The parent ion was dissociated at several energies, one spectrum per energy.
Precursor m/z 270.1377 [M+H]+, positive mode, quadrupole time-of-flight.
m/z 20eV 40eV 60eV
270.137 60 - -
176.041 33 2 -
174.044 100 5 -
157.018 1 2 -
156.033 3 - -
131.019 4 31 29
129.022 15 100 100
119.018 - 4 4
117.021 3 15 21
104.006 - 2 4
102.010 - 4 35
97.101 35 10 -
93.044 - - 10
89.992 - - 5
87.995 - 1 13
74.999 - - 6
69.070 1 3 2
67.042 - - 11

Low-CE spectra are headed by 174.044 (C6H9ClN3O+); high-CE spectra are headed by 129.022 (C5H6ClN2+).
Q: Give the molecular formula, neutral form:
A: C13H20ClN3O
Q: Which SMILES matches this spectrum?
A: Cc1c(Cl)cnn1CC(=O)NC1CCCCC1C
